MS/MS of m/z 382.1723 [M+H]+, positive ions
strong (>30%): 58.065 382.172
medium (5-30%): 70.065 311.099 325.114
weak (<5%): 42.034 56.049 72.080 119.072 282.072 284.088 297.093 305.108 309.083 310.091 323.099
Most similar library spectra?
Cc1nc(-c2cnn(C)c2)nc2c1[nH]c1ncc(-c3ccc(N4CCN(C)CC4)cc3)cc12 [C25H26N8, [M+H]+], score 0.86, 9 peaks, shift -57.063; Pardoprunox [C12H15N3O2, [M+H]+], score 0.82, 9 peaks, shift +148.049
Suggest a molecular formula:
C22H21F2N3O
Deduced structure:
Oc1c(F)cc(-c2cnccc2-c2ccc(N3CCN(C)CC3)cc2)cc1F
Which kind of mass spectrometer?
Orbitrap ID-X, MSn scans merged into one pseudo-MS2
Energy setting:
merged NCE 20/40/45/60
